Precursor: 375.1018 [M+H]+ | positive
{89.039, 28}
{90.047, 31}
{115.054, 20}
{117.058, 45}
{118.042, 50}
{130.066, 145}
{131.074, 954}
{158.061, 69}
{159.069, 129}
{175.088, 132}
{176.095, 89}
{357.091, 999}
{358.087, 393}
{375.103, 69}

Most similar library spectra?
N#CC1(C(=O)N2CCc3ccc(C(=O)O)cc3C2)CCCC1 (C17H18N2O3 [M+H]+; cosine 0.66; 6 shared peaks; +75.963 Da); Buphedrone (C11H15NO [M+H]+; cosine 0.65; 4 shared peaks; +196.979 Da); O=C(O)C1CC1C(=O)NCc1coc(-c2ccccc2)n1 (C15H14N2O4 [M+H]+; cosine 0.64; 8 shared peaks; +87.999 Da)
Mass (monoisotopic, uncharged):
374.0936
Candidate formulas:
C18H18N2O5S (+2.4 ppm), C13H25Cl2N2O4P (+4.3 ppm), C18H25Cl2O2P (-6.4 ppm); 145 CHNOPSFCl formulas within 10 ppm
Q: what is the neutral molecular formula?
C18H18N2O5S
What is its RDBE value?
11
Molecular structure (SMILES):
Cc1ccc(S(=O)(=O)N2CCCc3cc(C(N)=O)ccc32)cc1C(=O)O
Which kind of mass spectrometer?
Bruker timsTOF Pro 2
Collision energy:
stepped 20/40/60 eV
CCS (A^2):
179.0
